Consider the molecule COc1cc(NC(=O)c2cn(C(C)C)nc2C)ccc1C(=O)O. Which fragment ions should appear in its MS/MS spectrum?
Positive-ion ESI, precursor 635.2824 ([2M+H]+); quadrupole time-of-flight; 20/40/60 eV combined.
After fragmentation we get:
M/Z | INTENSITY | assignment
109.039 | 75 | C5H5N2O+
150.055 | 72 | C8H8NO2+
151.087 | 294 | C8H11N2O+
258.087 | 173 | C13H12N3O3+
300.135 | 249 | C16H18N3O3+
318.145 | 999 | C16H20N3O4+
CCS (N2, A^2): 286.8
